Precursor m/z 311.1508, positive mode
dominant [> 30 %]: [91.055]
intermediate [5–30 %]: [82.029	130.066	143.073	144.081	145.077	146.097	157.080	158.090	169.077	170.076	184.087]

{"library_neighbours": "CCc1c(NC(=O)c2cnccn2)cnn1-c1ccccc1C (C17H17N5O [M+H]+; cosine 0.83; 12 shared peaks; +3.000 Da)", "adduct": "[M+H]+", "formula": "C17H18N4O2", "groups": "amide; benzene ring; pyrazole", "smiles": "CCc1c(NC(=O)c2cc(C)no2)cnn1-c1cccc(C)c1", "name": "N-[5-ethyl-1-(3-methylphenyl)-1H-pyrazol-4-yl]-3-methyl-1,2-oxazole-5-carboxamide", "instrument": "Bruker timsTOF Pro 2", "collision_energy": "60 eV", "ccs": "181.3"}
